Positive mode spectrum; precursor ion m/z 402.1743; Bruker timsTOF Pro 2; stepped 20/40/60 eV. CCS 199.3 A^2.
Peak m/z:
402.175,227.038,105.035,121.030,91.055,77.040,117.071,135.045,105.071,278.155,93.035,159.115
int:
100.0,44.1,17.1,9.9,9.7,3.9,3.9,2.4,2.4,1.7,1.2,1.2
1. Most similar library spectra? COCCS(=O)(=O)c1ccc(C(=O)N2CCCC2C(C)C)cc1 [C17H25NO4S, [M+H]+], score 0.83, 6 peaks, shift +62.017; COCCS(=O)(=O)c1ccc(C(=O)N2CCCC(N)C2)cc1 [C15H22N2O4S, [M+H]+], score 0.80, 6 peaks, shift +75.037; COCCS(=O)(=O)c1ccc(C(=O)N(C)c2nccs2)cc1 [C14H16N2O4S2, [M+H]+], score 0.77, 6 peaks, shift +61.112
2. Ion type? [M+H]+
3. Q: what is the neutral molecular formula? C22H27NO4S
4. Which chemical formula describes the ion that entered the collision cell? C22H28NO4S+
5. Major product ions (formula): 227.038 C10H11O4S+, 117.071 C9H9+, 105.035 C7H5O+, 91.055 C7H7+, 77.040 C6H5+
6. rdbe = 10
7. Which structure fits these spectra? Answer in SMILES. COCCS(=O)(=O)c1ccc(C(=O)N2CCCC(C)(c3ccccc3)C2)cc1
